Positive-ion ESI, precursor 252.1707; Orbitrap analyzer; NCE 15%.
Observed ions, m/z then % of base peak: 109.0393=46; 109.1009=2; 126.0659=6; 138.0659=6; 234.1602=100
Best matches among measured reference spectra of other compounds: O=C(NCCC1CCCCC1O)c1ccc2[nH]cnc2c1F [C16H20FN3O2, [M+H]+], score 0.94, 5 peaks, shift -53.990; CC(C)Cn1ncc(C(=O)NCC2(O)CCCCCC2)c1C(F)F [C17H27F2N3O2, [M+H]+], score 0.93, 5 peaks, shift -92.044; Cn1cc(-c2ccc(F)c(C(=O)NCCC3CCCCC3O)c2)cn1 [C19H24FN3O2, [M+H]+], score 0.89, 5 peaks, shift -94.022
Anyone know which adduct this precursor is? [M+H]+
So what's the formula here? C13H21N3O2
Best-matching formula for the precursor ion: C13H22N3O2+
Major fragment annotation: 234.1602 C13H20N3O+; 138.0659 C6H8N3O+; 109.0393 C5H5N2O+
Which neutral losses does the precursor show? H2O (water) to 234.1602
Sum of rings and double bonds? 5
Structure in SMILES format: C1CCCCC(O)(CNC(=O)c2cnn(C)c2)C1
